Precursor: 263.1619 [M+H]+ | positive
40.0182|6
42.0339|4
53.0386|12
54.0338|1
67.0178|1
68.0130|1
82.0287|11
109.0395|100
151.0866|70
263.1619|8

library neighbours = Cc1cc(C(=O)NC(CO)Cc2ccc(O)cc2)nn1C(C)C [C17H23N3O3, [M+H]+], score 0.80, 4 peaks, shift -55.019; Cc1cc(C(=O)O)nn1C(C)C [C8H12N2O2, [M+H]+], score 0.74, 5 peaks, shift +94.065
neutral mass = 262.1542
candidate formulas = C14H21F3O (+0.7 ppm), C12H18N6O (+1.6 ppm), C9H19FN6O2 (-2.8 ppm), C12H26N2S2 (+3.4 ppm), C10H23N4O2P (-4.7 ppm)
formula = C12H18N6O
precursor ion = C12H19N6O+
fragments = 151.0866 C8H11N2O+, 109.0395 C5H5N2O+, 42.0339 C2H4N+, 40.0182 C2H2N+
groups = amide, pyrazole
smiles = Cc1c(C(=O)N(C)Cc2ncn[nH]2)cnn1C(C)C
instrument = Orbitrap ID-X, MSn scans merged into one pseudo-MS2
collision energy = merged NCE 15/20/30/40/60
